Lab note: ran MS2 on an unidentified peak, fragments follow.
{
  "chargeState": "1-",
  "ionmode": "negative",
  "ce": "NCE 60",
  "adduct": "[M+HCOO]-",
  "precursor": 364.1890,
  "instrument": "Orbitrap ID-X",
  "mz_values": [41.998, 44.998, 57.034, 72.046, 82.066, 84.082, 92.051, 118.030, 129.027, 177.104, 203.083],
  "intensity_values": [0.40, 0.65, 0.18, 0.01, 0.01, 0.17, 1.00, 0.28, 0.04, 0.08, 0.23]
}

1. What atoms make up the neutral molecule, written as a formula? C17H25N3O3
2. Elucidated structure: CCCNC(=O)c1cccc(NC(=O)N2CCOCC(C)C2)c1
